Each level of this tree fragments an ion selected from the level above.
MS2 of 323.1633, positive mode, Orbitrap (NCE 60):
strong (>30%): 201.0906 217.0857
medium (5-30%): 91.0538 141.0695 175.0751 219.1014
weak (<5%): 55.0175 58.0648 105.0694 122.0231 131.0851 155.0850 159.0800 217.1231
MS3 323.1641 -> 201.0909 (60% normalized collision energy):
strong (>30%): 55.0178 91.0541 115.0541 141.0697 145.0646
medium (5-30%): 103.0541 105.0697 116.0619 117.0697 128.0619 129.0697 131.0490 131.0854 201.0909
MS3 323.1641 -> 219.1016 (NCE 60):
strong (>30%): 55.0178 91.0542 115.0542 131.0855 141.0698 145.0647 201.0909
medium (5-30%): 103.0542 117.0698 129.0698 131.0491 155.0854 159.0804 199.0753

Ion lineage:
C21H23O3+ -(C8H10O)-> C13H13O2+
C21H23O3+ -(C8H8)-> C13H15O3+
Question: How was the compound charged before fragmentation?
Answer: [M+H]+
Question: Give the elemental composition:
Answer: C21H22O3
Question: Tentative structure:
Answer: O=C1CCCC2=C1C(CCc1ccccc1)C1=C(CCCC1=O)O2
